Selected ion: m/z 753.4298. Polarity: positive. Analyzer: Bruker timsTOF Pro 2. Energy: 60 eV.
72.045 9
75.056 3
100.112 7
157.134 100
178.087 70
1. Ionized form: [2M+H]+
2. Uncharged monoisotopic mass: 376.2111
3. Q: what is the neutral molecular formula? C19H28N4O4
4. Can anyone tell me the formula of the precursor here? C38H57N8O8+
5. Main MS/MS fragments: 178.087 C10H12NO2+; 157.134 C8H17N2O+; 100.112 C6H14N+; 72.045 C3H6NO+
6. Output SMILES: CNC(=O)COc1ccc(CNC(=O)NCC(=O)NC2CCCCC2)cc1
